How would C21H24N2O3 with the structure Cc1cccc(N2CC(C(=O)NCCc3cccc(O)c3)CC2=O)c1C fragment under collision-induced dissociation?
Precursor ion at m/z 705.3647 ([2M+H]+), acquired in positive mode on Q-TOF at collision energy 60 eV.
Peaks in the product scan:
134.0972=100% C9H12N+,353.1864=27% C21H25N2O3+,220.0975=15% C12H14NO3+,121.0655=5% C8H9O+
CCS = 258.1
